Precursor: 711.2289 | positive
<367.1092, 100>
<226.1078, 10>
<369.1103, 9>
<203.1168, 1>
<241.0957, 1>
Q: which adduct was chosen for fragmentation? [2M+Na]+
How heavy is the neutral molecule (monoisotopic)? 344.1195
Proposed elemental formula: C18H20N2O3S
Substructure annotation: amide; sulfone; aniline nitrogen; benzene ring
SMILES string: O=C(CNc1cccc(CS(=O)(=O)c2ccccc2)c1)NC1CC1
Instrument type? Bruker timsTOF Pro 2
Energy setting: 60 eV
Collision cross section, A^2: 251.8
